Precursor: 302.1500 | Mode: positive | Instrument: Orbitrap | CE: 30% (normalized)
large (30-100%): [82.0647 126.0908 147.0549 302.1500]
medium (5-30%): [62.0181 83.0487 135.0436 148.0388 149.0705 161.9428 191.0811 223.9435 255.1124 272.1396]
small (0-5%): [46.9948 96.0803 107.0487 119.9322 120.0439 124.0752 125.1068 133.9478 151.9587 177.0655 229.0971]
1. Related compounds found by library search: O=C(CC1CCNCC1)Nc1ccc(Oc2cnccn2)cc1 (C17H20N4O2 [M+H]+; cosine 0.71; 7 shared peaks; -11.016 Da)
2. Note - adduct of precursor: [M+H]+
3. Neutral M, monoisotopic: 301.1426
4. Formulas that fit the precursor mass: C16H19N3O3 (+0.3 ppm), C14H21F2N3S (+1.0 ppm), C9H25ClN5O2P (-2.4 ppm), C12H23F3NO2P (+2.9 ppm), C11H20ClN7O (+3.1 ppm); 14 CHNOPSFCl formulas within 5 ppm
5. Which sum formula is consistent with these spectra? C16H19N3O3
6. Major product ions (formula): 272.1396 C15H18N3O2+, 255.1124 C15H15N2O2+, 191.0811 C10H11N2O2+, 149.0705 C8H9N2O+, 148.0388 C8H6NO2+, 147.0549 C8H7N2O+, 135.0436 C8H7O2+, 82.0647 C5H8N+
7. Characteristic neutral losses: CH2O (formaldehyde) to 272.1396
8. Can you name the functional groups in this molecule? secondary amine, benzene ring, piperidine
9. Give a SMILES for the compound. c1ccc2c(c1)OCC(c1noc(CC3CCNCC3)n1)O2
